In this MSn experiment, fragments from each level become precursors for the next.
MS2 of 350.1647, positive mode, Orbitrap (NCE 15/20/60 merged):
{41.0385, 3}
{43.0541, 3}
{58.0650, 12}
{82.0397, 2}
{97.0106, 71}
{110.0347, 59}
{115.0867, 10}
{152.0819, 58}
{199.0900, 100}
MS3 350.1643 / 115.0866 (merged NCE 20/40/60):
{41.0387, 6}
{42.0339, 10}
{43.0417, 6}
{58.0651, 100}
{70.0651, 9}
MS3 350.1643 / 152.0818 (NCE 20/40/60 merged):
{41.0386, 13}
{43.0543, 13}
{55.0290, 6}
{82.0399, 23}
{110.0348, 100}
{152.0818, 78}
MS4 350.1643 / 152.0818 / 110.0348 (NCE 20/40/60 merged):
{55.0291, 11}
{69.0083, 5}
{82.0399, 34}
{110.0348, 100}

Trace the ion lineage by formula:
C16H24N5O2S+, minus C11H13N3OS gives C5H11N2O+
C16H24N5O2S+, minus C9H14N2OS gives C7H10N3O+, minus C3H6 gives C4H4N3O+
Identify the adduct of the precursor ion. [M+H]+
Empirical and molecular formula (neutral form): C16H23N5O2S
What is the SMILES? CCCn1nccc1NC(=O)NC(CC)C(=O)NCc1cccs1
